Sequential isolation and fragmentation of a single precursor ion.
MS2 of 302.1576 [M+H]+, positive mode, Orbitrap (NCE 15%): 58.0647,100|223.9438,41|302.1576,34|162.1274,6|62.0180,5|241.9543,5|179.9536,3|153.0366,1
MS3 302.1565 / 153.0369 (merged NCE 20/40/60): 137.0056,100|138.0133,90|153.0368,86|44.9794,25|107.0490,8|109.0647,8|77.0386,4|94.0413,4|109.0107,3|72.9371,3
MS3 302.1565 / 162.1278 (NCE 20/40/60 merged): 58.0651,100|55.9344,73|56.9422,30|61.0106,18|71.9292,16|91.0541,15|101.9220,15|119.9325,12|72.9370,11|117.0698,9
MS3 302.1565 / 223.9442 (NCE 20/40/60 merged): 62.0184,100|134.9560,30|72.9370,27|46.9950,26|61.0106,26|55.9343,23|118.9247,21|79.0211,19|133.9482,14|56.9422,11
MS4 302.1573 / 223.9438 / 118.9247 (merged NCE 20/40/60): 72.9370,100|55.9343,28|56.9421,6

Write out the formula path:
C18H24NOS+, minus C10H15N gives C8H9OS+
C18H24NOS+, minus C7H8OS gives C11H16N+
Formula: C18H23NOS. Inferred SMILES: COc1ccccc1SC(CCN(C)C)c1ccccc1.
